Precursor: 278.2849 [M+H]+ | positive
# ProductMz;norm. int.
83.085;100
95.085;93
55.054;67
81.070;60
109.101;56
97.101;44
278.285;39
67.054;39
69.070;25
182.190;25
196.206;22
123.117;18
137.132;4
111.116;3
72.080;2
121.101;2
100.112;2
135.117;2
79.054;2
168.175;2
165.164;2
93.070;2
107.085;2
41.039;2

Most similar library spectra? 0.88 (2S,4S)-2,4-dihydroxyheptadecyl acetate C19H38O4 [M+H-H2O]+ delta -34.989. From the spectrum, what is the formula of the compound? C19H35N. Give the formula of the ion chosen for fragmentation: C19H36N+. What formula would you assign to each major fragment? 109.101 C8H13+; 95.085 C7H11+; 83.085 C6H11+; 81.070 C6H9+; 55.054 C4H7+. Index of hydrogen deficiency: 3. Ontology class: Piperidines. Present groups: secondary amine; piperidine. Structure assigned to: Perhexiline. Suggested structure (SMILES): C1CCCNC1CC(C1CCCCC1)C1CCCCC1. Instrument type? Orbitrap ID-X. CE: NCE 45%.
